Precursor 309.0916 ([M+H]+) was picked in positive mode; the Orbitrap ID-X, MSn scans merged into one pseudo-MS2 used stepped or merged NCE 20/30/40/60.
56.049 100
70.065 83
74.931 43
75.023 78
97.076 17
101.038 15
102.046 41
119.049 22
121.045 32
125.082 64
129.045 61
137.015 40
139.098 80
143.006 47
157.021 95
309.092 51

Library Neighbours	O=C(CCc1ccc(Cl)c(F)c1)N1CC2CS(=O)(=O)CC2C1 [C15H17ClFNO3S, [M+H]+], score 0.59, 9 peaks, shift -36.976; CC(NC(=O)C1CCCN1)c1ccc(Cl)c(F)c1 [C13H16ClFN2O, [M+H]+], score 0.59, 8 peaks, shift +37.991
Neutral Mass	308.0840
Formula	C14H14ClFN4O
Fragments	157.021 C8H7ClF+, 70.065 C4H8N+, 56.049 C3H6N+
Smiles	n1(C2CN(C(=O)CCc3c(F)cccc3Cl)C2)ccnn1
